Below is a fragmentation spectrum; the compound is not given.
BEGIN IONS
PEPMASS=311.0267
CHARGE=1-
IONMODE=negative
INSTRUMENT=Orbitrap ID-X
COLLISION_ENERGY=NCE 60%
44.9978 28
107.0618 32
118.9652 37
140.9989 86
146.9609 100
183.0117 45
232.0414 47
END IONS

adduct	[M-H]-
formula	C13H13ClN2O3S
groups	methoxy, sulfonamide, benzene ring, pyridine, aryl chloride
smiles	O=S(=O)(Nc1cccc(C)n1)c1ccc(Cl)c(OC)c1
